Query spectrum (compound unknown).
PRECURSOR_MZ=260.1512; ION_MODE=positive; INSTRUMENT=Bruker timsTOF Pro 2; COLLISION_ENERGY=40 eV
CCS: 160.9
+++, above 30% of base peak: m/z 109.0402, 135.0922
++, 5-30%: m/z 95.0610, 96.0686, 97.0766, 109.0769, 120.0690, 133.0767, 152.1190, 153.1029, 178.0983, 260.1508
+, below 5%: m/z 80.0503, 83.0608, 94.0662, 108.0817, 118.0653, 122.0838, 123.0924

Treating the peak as [M+H]+ leaves a neutral of 260.1512 - 1.0073 = 259.1439 Da.
Within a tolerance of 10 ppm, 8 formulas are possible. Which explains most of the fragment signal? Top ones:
C10H18FN5O2 -2.0 ppm, 85%
C13H17N5O +2.4 ppm, 100%
C11H22N3O2P -4.0 ppm, 85%
We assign C13H17N5O, which fits the MS/MS peaks best (+2.4 ppm; RDBE = 8).
Peak-by-peak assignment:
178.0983 C9H12N3O+, loss of C4H6N2
152.1190 C8H14N3+, loss of C5H4N2O
135.0922 C8H11N2+, loss of C5H7N3O
133.0767 C8H9N2+, loss of C5H9N3O
109.0769 C6H9N2+, loss of C7H9N3O
109.0402 C5H5N2O+, loss of C8H13N3
95.0610 C5H7N2+, loss of C8H11N3O
Name: 3-methyl-N-{2-methyl-5H,6H,7H,8H-imidazo[1,2-a]pyridin-6-yl}-1H-pyrazole-5-carboxamide; Formula: C13H17N5O; SMILES: C(=O)(NC1CCc2nc(C)cn2C1)c1cc(C)n[nH]1
